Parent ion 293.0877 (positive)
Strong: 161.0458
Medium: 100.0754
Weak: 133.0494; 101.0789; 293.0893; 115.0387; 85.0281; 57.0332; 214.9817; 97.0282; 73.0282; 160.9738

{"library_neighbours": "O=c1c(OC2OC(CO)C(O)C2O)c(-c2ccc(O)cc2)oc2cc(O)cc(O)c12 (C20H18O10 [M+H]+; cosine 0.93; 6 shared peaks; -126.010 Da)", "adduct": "[M+H]+", "neutral_mass": "292.0808", "formula": "C12H12N4O5", "groups": "alcohol; nitrile; pyrimidine", "name": "Jaspamycin", "smiles": "N#Cc1cn(C2OC(CO)C(O)C2O)c2nc[nH]c(=O)c12", "instrument": "Orbitrap ID-X", "collision_energy": "NCE 20%"}
